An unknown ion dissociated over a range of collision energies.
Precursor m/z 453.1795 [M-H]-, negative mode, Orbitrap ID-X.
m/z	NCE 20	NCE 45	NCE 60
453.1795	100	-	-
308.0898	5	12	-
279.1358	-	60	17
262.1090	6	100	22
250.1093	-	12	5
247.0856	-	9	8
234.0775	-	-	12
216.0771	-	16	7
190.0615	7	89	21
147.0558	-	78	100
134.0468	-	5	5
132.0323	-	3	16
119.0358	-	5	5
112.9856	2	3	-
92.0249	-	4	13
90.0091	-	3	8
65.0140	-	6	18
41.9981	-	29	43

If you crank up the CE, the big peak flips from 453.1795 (C24H21N8O2-) to 147.0558 (C8H7N2O-).
Question: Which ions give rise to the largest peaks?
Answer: 279.1358 C15H15N6-, 262.1090 C15H12N5-, 250.1093 C14H12N5-, 234.0775 C13H8N5-, 216.0771 C11H10N3O2-, 190.0615 C9H8N3O2-, 147.0558 C8H7N2O-, 41.9981 CNO-
Question: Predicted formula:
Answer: C24H22N8O2
Question: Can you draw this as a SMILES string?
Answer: Cn1c(=O)[nH]c2ccc(C(=O)NCCC3CN(c4ncnc5[nH]ncc45)c4ccccc43)cc21
